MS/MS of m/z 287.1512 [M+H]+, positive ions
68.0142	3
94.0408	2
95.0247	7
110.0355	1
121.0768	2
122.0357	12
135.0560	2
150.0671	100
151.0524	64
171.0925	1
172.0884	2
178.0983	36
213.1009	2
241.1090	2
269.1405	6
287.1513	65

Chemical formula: C15H18N4O2. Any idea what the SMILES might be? CCN(C(=O)c1cc2n(n1)CCCO2)c1cccnc1C. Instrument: Bruker timsTOF Pro 2. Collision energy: stepped 20/40/60 eV. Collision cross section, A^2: 169.6.
